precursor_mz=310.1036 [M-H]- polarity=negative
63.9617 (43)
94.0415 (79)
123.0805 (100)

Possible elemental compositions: C14H18FN3O2S (+1.6 ppm), C19H15F2NO (-4.2 ppm), C11H17ClF3N5 (-5.1 ppm), C15H19FNO3P (+7.1 ppm); 37 CHNOPSFCl formulas within 10 ppm. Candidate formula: C14H18FN3O2S. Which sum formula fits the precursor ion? C14H17FN3O2S-. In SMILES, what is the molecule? C(c1ccc(C)c(F)c1)S(=O)(=O)Nc1cc(CCC)[nH]n1. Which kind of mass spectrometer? Bruker timsTOF Pro 2. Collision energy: 60 eV. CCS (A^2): 171.5.
